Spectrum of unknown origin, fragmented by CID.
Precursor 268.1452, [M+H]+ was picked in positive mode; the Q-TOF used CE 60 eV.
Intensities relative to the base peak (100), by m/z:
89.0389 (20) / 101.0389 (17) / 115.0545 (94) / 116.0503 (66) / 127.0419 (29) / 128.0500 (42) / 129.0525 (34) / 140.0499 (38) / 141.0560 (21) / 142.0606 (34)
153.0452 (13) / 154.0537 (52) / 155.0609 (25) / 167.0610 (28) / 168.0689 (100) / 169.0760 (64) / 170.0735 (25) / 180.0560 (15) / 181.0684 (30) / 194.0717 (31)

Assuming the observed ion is [M+H]+, M is 268.1452 - 1.0073 = 267.1379 Da.
Tolerance 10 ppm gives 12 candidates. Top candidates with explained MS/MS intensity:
C16H17N3O +2.9 ppm, 85%
C8H21N5O3S +5.3 ppm, 61%
C9H14FN9 +8.6 ppm, 82%
Unlike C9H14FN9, C16H17N3O can explain m/z 170.0735, namely as C10H8N3+.
Most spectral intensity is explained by C16H17N3O; it sits at +2.9 ppm with RDBE 10.
Sub-formulas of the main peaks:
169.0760 C11H9N2+, loss of C5H9NO
168.0689 C11H8N2+, loss of C5H10NO
154.0537 C10H6N2+, loss of C6H12NO
140.0499 C10H6N+, loss of C6H12N2O
128.0500 C9H6N+, loss of C7H12N2O
Bond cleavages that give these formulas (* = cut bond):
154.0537 *c1c(C#N)cnc2ccccc12
128.0500 *c1cnc2ccccc2c1*
Compound: 4-(2,2-dimethylmorpholin-4-yl)quinoline-3-carbonitrile. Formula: C16H17N3O. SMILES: C1CN(c2c(C#N)cnc3ccccc23)CC(C)(C)O1.
